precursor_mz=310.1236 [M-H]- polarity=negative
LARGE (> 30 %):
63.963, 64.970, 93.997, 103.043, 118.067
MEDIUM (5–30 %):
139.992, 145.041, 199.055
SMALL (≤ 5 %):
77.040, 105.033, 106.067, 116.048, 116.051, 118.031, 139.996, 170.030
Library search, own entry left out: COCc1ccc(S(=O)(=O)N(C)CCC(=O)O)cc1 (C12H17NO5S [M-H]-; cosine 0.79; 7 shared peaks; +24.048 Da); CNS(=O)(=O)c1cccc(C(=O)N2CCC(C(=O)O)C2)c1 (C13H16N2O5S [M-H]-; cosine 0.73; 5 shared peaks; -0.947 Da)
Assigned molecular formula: C14H21N3O3S
Enter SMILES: CNS(=O)(=O)c1ccc(CNC(=O)NCC2CCC2)cc1
MS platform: Bruker timsTOF Pro 2
Which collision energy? 60 eV
CCS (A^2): 176.8
